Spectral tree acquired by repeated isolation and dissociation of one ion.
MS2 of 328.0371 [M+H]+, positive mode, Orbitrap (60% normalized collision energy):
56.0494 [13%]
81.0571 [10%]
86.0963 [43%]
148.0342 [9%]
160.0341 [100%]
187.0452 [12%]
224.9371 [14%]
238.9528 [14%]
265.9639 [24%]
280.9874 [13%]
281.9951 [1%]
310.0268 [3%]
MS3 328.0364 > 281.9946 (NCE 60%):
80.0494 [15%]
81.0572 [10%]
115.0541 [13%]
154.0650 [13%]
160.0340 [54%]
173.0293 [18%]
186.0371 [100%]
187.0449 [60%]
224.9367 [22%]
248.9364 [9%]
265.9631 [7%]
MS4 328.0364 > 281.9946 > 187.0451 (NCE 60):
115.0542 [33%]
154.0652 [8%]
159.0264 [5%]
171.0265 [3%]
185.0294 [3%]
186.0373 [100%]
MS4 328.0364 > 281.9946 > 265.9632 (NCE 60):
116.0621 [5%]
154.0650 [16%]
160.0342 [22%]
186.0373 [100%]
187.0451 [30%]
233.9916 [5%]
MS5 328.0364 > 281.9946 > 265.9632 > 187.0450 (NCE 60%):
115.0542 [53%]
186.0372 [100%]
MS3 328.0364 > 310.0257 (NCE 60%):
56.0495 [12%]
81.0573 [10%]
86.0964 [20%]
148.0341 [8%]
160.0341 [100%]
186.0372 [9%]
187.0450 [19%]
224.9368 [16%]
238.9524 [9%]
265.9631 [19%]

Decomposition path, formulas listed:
C14H19BrNOS+ -(C2H6O)-> C12H13BrNS+ -(CH4)-> C11H9BrNS+
C14H19BrNOS+ -(H2O)-> C14H17BrNS+
formula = C14H18BrNOS
smiles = CCN(CC)CC(O)c1cc2cc(Br)ccc2s1
